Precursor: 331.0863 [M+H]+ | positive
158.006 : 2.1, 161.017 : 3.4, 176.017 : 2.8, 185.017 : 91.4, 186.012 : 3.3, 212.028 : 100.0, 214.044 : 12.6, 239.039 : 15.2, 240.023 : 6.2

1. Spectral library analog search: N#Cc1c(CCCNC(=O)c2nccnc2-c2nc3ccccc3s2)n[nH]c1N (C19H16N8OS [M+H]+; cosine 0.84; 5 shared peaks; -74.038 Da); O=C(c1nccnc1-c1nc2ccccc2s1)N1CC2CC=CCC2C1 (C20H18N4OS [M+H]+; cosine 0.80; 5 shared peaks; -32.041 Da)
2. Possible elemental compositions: C15H14N4O3S (+1.1 ppm), C10H17F3N4OS2 (-1.7 ppm), C9H20Cl2N6OS (-1.9 ppm), C14H16ClFN2O4 (+2.3 ppm), C11H18F3N2O2PS (+3.5 ppm); 40 CHNOPSFCl formulas within 5 ppm
3. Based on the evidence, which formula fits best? C15H14N4O3S
4. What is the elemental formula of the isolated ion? C15H15N4O3S+
5. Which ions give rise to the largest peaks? 239.039 C12H7N4S+, 214.044 C11H8N3S+, 212.028 C11H6N3S+
6. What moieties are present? amide, alcohol, benzene ring, thiazole
7. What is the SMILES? O=C(NC(CO)CO)c1nccnc1-c1nc2ccccc2s1
8. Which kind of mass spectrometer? Orbitrap ID-X
9. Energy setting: 60% (normalized)
